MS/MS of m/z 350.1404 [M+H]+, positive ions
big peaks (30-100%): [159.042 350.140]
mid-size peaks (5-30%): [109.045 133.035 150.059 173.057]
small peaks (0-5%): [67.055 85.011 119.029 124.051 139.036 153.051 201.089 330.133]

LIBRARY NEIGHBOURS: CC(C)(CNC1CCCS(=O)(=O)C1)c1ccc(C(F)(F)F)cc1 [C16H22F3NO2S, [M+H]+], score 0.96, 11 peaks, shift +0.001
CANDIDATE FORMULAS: C16H22F3NO2S (+2.3 ppm), C13H23N3O6S (+6.8 ppm), C13H24Cl2F3N3 (+9.1 ppm); 69 CHNOPSFCl formulas within 10 ppm
FORMULA: C16H22F3NO2S
FRAGMENTS: 173.057 C9H8F3+; 150.059 C5H12NO2S+; 109.045 C7H6F+
SMILES: CC(C)(CNC1CCCS(=O)(=O)C1)c1cccc(C(F)(F)F)c1
INSTRUMENT: Bruker timsTOF Pro 2
COLLISION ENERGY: 20/40/60 eV combined
CCS: 177.1
